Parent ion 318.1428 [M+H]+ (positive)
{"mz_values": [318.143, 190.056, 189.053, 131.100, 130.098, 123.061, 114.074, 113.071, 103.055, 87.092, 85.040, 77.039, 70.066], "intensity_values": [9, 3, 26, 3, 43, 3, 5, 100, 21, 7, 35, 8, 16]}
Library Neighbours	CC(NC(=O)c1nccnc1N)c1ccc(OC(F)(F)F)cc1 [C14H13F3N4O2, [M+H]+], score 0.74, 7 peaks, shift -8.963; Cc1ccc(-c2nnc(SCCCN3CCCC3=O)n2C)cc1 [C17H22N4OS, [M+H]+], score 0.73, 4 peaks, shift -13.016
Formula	C14H18F3N3O2
Precursor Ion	C14H19F3N3O2+
Diagnostic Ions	77.039 = phenyl; 70.066 = pyrrolinium (proline/pyrrolidine immonium)
Smiles	O=C(NC(C)c1cccc(OC(F)(F)F)c1)N1CCC(N)C1
Instrument	Bruker timsTOF Pro 2
Collision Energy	20/40/60 eV combined
Ccs	169.2
